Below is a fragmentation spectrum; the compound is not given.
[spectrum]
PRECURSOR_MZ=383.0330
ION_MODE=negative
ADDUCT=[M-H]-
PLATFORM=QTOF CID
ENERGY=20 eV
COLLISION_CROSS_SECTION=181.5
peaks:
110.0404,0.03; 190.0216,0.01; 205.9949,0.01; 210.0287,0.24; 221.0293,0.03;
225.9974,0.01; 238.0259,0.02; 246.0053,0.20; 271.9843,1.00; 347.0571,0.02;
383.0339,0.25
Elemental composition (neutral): C16H9ClF4N4O. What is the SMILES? O=C(Nc1cccc(F)c1)c1cnn(-c2ncccc2Cl)c1C(F)(F)F. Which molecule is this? 1-(3-chloropyridin-2-yl)-N-(3-fluorophenyl)-5-(trifluoromethyl)-1H-pyrazole-4-carboxamide.
